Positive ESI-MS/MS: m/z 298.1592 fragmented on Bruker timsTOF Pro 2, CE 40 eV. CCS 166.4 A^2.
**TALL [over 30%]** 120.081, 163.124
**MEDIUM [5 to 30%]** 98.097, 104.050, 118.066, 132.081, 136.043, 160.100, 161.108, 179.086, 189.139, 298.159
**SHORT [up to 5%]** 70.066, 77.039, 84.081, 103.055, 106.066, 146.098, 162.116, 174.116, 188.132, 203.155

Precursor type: [M+H]+
Uncharged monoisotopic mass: 297.1511
Q: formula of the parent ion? C14H24N3O2S+
Product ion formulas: 163.124 C10H15N2+; 136.043 C4H10NO2S+; 120.081 C8H10N+
What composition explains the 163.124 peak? C10H15N2+
Neutral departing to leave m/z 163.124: C4H9NO2S
What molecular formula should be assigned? C14H23N3O2S
What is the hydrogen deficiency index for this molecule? 5
Which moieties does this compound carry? tertiary amine, aniline nitrogen, sulfonamide, benzene ring, piperazine
SMILES: CC(CNS(C)(=O)=O)N1CCN(c2ccccc2)CC1
